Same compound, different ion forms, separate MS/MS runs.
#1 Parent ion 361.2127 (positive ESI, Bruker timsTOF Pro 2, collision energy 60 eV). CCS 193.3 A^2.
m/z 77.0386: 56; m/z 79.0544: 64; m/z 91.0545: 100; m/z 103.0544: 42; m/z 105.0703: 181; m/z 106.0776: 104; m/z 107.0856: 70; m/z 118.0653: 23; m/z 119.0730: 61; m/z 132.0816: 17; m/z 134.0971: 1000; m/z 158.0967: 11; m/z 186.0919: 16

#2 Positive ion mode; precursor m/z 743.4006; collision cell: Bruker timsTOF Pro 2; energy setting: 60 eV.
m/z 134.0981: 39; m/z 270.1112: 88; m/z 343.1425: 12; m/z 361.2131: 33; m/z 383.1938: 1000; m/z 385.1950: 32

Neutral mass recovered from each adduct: 360.2054 from 361.2127 as [M+H]+, 360.2057 from 743.4006 as [2M+Na]+.
1. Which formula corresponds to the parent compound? C20H28N2O4
2. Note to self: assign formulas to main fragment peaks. from the [2M+Na]+ precursor, 383.1938 C20H28N2NaO4+; 270.1112 C14H17NNaO3+; 134.0981 C9H12N+
3. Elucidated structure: O=C(O)C(CCC)CNC(=O)C1CCC(=O)N(c2ccc(C)c(C)c2)C1
4. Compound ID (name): 2-({[1-(3,4-dimethylphenyl)-6-oxopiperidin-3-yl]formamido}methyl)pentanoic acid
